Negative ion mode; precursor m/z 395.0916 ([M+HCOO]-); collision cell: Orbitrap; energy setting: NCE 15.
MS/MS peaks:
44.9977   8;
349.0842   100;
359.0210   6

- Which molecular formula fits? C19H15ClN4O
- SMILES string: c12cc(-c3ccc(=O)n(Cc4cccc(Cl)c4)c3)ccc1c(N)n[nH]2
